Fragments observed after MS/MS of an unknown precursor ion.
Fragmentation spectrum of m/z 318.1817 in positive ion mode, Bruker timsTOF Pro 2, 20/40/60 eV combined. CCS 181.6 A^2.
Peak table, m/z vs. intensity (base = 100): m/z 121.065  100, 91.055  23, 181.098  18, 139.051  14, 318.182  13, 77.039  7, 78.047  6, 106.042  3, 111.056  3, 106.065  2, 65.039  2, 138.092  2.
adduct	[M+H]+
formula	C17H23N3O3
smiles	COc1cccc(CNC(=O)CCCc2nc(C(C)C)no2)c1
